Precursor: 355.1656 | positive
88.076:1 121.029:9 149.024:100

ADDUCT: [M+H]+
NEUTRAL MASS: 354.1580
FORMULA: C20H22N2O4
GROUPS: carboxylic acid; amide; tertiary amine; benzene ring; morpholine
SMILES: O=C(O)c1cccc(C(=O)NCC(c2ccccc2)N2CCOCC2)c1
INSTRUMENT: Bruker timsTOF Pro 2
COLLISION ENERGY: 40 eV
CCS: 188.7
